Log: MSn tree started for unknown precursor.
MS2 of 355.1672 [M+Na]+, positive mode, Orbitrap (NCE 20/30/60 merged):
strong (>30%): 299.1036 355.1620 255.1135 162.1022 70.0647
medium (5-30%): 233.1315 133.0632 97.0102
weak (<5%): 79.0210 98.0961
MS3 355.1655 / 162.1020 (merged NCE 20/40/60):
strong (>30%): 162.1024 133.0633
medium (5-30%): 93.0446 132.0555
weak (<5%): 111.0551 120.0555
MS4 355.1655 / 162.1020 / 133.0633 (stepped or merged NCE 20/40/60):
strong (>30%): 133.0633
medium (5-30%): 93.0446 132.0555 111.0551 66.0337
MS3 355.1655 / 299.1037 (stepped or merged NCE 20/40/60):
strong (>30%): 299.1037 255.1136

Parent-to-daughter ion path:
C15H28N2NaO4S+, minus C4H8 gives C11H20N2NaO4S+
FORMULA: C15H28N2O4S
SMILES: CN(CC1CCN(C(=O)OC(C)(C)C)CC1)S(=O)(=O)C1CC1
NAME: tert-butyl 4-[(N-methylcyclopropanesulfonamido)methyl]piperidine-1-carboxylate
